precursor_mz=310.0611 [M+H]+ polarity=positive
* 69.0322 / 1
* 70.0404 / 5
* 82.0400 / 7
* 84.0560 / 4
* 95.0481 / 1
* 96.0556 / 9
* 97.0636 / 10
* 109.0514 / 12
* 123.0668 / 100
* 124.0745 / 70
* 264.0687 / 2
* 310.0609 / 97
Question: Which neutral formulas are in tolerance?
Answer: C11H17ClFN3S2 (+0.6 ppm), C11H11N5O4S (+2.1 ppm), C10H13ClFN3O5 (+3.4 ppm), C17H12NO3P (-5.4 ppm); 69 CHNOPSFCl formulas within 10 ppm
Question: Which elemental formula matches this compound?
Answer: C11H11N5O4S
Question: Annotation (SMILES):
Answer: O=[N+]([O-])c1ccc(S(=O)(=O)N2CCCn3ncnc32)cc1
Question: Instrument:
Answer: Bruker timsTOF Pro 2
Question: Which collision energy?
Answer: stepped 20/40/60 eV
Question: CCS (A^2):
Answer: 165.8
